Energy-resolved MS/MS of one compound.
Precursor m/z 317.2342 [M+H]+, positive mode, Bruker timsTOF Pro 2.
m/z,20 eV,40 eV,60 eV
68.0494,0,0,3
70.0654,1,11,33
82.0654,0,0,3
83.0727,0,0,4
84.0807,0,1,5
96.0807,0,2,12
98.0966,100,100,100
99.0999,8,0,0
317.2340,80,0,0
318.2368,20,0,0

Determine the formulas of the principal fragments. 98.0966 C6H12N+, 96.0807 C6H10N+, 70.0654 C4H8N+. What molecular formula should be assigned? C18H28N4O. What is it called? 3-{[4-(1-methylpiperidin-3-yl)piperazin-1-yl]methyl}benzamide. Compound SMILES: CN1CCCC(N2CCN(Cc3cccc(C(N)=O)c3)CC2)C1.
